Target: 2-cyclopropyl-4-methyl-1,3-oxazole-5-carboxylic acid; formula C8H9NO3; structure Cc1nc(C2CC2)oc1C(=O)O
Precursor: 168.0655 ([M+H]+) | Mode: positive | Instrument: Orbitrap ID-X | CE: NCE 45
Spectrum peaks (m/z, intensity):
peak_list = [
    (41.0384, 9, "C3H5+"),
    (42.0337, 37),
    (53.0384, 9),
    (55.0176, 6),
    (55.0540, 83),
    (68.0492, 100, "C4H6N+"),
    (69.0332, 20),
    (70.0648, 4),
    (79.0540, 5),
    (80.0492, 4, "C5H6N+"),
    (81.0571, 4, "C5H7N+"),
    (94.0649, 19, "C6H8N+"),
    (96.0442, 8, "C5H6NO+"),
    (96.0806, 10, "C6H10N+"),
    (124.0756, 67, "C7H10NO+"),
    (168.0657, 38, "C8H10NO3+")
]
